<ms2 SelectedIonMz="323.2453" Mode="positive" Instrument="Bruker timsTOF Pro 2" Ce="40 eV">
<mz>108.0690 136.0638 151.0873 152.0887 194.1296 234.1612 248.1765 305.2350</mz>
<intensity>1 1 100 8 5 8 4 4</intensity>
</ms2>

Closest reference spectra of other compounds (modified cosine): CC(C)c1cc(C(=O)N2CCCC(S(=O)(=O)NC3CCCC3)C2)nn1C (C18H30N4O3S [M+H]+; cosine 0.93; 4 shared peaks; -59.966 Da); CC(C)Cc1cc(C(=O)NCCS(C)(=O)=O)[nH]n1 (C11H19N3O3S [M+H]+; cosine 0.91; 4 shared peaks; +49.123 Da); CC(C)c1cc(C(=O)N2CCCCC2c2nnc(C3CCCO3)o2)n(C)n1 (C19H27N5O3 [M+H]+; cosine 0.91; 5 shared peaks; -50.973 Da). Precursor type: [M+H]+. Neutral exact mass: 322.2369. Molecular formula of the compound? C17H30N4O2. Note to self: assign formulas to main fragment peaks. 305.2350 C17H29N4O+, 248.1765 C14H22N3O+, 234.1612 C13H20N3O+, 194.1296 C10H16N3O+, 151.0873 C8H11N2O+. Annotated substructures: amide; alcohol; tertiary amine; piperazine; pyrazole. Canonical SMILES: CC(C)c1cc(C(=O)N2CCN(CC(C)(C)O)CC2C)n(C)n1. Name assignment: 2-methyl-1-{3-methyl-4-[1-methyl-3-(propan-2-yl)-1H-pyrazole-5-carbonyl]piperazin-1-yl}propan-2-ol.
